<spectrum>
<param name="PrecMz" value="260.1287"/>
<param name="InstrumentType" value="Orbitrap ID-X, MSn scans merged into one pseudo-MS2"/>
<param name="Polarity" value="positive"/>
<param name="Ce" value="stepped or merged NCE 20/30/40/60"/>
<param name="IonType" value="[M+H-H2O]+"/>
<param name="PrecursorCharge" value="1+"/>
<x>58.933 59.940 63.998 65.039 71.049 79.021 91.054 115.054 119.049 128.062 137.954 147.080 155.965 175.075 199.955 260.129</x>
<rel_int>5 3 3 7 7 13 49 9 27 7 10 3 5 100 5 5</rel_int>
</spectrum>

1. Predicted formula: C15H19NO4
2. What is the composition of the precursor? C15H18NO3+
3. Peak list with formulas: 175.075 C11H11O2+; 147.080 C10H11O+; 128.062 C10H8+; 119.049 C8H7O+; 115.054 C9H7+; 91.054 C7H7+; 71.049 C4H7O+
4. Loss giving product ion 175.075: C4H7NO
5. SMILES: CC(CNC(=O)c1cccc(C2CCOC2)c1)C(=O)O
